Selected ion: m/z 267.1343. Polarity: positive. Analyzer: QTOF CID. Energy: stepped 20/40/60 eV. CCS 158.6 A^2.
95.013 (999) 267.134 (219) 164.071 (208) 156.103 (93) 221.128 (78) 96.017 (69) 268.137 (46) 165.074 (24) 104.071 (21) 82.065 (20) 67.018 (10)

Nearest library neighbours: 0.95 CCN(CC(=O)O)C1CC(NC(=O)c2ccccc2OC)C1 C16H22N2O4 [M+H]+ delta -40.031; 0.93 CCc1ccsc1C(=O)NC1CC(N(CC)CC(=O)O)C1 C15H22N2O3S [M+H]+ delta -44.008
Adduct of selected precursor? [M+H]+
Suggest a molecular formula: C13H18N2O4
Assigned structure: N(CC)(CC(=O)O)C1CC(NC(=O)c2ccoc2)C1
